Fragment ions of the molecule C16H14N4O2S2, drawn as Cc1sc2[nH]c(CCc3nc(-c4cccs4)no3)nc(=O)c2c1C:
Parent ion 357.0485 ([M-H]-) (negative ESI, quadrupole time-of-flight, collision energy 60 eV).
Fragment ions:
Big peaks: 123.002, 191.028, 193.044, 203.029, 205.045. Mid-size peaks: 107.991, 109.011, 124.022, 150.038, 151.010, 152.017, 164.005, 179.029, 192.036, 232.056. Small peaks: 150.003, 177.014, 178.020, 190.021, 218.040.
Collision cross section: 191.8
